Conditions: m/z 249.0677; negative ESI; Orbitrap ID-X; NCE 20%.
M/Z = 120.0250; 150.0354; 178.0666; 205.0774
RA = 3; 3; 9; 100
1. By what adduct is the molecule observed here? [M-H]-
2. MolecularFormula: C12H11FN2O3
3. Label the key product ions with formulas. 205.0774 C11H10FN2O-; 178.0666 C10H9FNO-
4. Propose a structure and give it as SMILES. O=C(O)C1=NN(Cc2ccc(F)cc2)C(=O)CC1
